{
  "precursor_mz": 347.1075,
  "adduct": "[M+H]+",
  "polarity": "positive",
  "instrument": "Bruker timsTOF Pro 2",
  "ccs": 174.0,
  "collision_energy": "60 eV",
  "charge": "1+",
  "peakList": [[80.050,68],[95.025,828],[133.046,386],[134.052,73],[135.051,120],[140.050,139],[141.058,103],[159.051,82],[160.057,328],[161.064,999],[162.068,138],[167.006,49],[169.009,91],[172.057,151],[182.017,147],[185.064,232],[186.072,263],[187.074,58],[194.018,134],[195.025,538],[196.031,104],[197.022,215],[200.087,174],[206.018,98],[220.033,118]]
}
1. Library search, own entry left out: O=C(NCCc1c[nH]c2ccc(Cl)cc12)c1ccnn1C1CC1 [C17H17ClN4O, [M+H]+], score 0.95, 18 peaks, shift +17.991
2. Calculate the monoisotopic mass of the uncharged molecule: 346.0997
3. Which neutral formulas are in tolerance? C14H19FN2O5S (+1.0 ppm), C11H24Cl2N4O2S (+1.5 ppm), C17H16ClFN4O (+1.6 ppm); 93 CHNOPSFCl formulas within 10 ppm
4. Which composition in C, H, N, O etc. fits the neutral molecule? C17H16ClFN4O
5. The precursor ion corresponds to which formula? C17H17ClFN4O+
6. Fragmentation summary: 182.017 C9H6ClFN+; 161.064 C10H8FN+; 160.057 C10H7FN+; 133.046 C9H6F+; 95.025 C4H3N2O+
7. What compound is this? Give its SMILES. O=C(NCCc1c[nH]c2c(F)cc(Cl)cc12)c1ccnn1C1CC1
